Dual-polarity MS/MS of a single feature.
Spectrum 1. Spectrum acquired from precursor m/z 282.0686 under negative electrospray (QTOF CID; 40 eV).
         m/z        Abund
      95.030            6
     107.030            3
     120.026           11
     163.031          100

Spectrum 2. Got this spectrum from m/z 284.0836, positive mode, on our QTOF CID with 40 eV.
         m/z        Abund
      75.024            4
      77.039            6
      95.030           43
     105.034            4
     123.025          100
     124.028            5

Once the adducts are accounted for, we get 283.0759 from 282.0686 as [M-H]-, 283.0763 from 284.0836 as [M+H]+.
{"formula": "C15H10FN3O2", "fragments": "from the [M+H]+ precursor, 123.025 C7H4FO+; 95.030 C6H4F+; 77.039 C6H5+", "smiles": "O=C(Nc1nonc1-c1ccccc1)c1ccc(F)cc1"}
